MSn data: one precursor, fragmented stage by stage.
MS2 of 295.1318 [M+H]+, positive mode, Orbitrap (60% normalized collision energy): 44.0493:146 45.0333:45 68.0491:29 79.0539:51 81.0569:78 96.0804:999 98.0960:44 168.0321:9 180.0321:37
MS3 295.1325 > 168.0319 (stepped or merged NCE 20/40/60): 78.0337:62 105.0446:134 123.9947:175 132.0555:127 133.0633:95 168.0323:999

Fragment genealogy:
C14H20ClN4O+ -(C7H13NO)-> C7H7ClN3+
1. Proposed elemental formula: C14H19ClN4O
2. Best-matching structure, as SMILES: COCC1(CNc2nc(C)c(C#N)cc2Cl)CCCN1
3. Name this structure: 5-chloro-6-({[2-(methoxymethyl)pyrrolidin-2-yl]methyl}amino)-2-methylpyridine-3-carbonitrile
